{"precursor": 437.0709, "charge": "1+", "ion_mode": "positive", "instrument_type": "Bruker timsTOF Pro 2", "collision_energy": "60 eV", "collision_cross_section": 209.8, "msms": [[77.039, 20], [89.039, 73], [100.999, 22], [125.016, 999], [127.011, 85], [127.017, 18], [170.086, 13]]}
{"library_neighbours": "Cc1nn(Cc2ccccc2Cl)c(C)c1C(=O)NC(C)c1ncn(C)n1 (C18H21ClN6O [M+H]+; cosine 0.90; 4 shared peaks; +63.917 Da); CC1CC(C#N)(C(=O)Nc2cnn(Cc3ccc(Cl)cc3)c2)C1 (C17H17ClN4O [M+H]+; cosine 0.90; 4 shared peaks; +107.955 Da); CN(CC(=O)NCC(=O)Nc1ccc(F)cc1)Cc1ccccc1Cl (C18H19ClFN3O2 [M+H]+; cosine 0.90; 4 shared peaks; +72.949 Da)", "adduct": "[M+Na]+", "neutral_mass": "414.0805", "formula": "C21H19ClN2O3S", "diagnostic_ions": "125.016 = chlorobenzyl, 77.039 = phenyl", "groups": "sulfonamide, benzene ring, pyridine, aryl chloride", "smiles": "O=c1ccc(NS(=O)(=O)c2ccc3c(c2)CCC3)cn1Cc1ccccc1Cl"}
